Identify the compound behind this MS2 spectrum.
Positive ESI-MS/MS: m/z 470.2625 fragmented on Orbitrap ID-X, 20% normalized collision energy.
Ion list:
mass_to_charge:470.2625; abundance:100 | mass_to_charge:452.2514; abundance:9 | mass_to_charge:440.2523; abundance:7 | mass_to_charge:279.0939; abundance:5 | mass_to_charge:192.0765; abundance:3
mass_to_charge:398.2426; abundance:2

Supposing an [M+H]+ ion, M works out to 470.2625 - 1.0073 = 469.2552 Da.
Accurate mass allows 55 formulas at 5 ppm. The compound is C22H31N9O3 (+0.5 ppm, 12 rings plus double bonds).
MS2 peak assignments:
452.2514 C22H30N9O2+, loss of water (H2O)
440.2523 C21H30N9O2+, loss of formaldehyde (CH2O)
Explained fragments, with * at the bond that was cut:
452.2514 *CCC(=O)N1CCC(c2nc(-c3cnc(N)c(-c4nnc(C(C)(C)C)o4)n3)n(CC)n2)CC1
440.2523 *CC(=O)N1CCC(c2nc(-c3cnc(N)c(-c4nnc(C(C)(C)C)o4)n3)n(CC)n2)CC1
Structure: CCn1nc(C2CCN(C(=O)CCO)CC2)nc1-c1cnc(N)c(-c2nnc(C(C)(C)C)o2)n1 (C22H31N9O3).
Class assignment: Organoheterocyclic compounds > Piperidines > N-acylpiperidines
